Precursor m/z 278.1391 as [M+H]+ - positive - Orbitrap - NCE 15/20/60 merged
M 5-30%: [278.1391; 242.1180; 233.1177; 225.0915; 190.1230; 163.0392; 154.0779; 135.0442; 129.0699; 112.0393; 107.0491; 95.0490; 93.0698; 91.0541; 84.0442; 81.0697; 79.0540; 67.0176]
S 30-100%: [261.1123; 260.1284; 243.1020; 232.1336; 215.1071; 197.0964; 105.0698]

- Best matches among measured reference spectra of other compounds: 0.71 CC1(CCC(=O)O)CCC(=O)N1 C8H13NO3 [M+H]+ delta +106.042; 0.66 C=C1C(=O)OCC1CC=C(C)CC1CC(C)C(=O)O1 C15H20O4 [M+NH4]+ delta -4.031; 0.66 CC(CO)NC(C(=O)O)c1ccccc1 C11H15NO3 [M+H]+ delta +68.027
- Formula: C15H19NO4
- Structural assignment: CC(=CC(=O)CC12C(=O)OC3(C)CCC1CC32)C(N)=O
- Name: Pinthunamide
